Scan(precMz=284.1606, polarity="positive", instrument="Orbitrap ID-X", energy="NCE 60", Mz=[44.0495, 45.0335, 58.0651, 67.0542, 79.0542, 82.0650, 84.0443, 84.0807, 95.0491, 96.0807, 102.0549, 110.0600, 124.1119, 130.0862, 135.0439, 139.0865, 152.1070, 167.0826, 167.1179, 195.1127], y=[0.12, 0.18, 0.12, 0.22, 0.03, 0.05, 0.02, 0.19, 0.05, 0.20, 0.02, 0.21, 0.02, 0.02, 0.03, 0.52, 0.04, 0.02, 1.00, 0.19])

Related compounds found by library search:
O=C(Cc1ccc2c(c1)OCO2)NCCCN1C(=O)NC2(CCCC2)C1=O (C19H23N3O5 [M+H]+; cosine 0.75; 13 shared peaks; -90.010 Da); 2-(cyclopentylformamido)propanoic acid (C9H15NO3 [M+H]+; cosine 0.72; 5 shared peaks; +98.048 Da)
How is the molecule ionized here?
[M+H]+
Which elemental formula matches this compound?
C13H21N3O4
Major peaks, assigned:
167.1179 C9H15N2O+; 139.0865 C7H11N2O+; 67.0542 C5H7+
How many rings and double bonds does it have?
5
Enter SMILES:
COCC(=O)NCCCN1C(=O)NC2(CCCC2)C1=O
